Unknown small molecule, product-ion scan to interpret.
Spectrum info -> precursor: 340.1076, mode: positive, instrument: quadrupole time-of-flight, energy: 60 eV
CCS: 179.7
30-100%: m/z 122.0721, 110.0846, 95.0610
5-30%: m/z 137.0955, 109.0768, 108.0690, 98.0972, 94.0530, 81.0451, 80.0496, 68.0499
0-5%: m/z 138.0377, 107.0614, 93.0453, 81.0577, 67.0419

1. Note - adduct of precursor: [M+H]+
2. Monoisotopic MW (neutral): 339.1001
3. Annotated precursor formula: C13H18N5O4S+
4. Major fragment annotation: 122.0721 C6H8N3+, 109.0768 C6H9N2+, 108.0690 C6H8N2+, 107.0614 C6H7N2+, 95.0610 C5H7N2+, 94.0530 C5H6N2+, 81.0451 C4H5N2+, 80.0496 C5H6N+
5. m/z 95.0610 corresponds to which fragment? C5H7N2+
6. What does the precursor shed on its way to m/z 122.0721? C7H10N2O4S
7. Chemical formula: C13H17N5O4S
8. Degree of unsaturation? 8
9. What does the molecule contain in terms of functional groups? aniline nitrogen; sulfonamide; pyridine; pyrimidine
10. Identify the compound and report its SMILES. CN(C)c1ccc(NS(=O)(=O)c2cn(C)c(=O)n(C)c2=O)cn1
11. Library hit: N-[6-(dimethylamino)pyridin-3-yl]-1,3-dimethyl-2,4-dioxo-1,2,3,4-tetrahydropyrimidine-5-sulfonamide
